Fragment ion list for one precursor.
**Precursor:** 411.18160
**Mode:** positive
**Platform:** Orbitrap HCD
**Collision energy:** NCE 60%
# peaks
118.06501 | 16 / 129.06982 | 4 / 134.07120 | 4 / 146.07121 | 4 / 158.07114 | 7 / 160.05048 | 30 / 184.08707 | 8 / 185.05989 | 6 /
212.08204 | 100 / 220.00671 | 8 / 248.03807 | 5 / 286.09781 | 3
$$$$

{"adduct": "[M+H]+", "formula": "C25H22N4O2", "groups": "amide, methoxy, aniline nitrogen, benzene ring, imidazole", "smiles": "COc1ccccc1C1C(C(=O)Nc2ccccc2)=C(C)Nc2nc3ccccc3n21", "name": "4-(2-methoxyphenyl)-2-methyl-N-phenyl-1,4-dihydropyrimido[1,2-a]benzimidazole-3-carboxamide"}
